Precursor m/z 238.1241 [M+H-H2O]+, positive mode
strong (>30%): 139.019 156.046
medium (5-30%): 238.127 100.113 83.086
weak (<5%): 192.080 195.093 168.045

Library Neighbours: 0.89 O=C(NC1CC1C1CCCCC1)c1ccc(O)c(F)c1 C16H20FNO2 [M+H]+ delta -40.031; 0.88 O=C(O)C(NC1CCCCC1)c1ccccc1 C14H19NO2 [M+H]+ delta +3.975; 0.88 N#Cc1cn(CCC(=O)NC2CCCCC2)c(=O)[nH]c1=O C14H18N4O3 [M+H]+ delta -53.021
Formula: C13H18FNO3
Smiles: CC(C)C(O)CCNC(=O)c1c(O)cccc1F
Instrument: Bruker timsTOF Pro 2
Collision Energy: 20 eV
Ccs: 156.8
